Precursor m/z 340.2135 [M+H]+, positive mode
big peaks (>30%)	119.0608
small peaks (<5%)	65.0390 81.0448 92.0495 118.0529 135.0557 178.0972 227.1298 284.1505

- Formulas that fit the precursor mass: C19H25N5O (+0.9 ppm), C16H26FN5O2 (-2.4 ppm), C16H31F2NO2S (+5.5 ppm), C19H30FNOS (+8.9 ppm), C16H35ClNO2P (-9.3 ppm); 23 CHNOPSFCl formulas within 10 ppm
- Give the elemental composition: C19H25N5O
- Exercise: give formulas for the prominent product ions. 135.0557 C7H7N2O+, 119.0608 C7H7N2+, 92.0495 C6H6N+, 81.0448 C4H5N2+
- Anyone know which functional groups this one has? amide, pyrazole, alkyne
- In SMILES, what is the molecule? C#CCn1cc(CN(C)C(=O)c2cc(C3CC3)n(C(C)(C)C)n2)cn1
- MS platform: Bruker timsTOF Pro 2
- CE: stepped 20/40/60 eV
- Collision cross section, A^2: 189.5
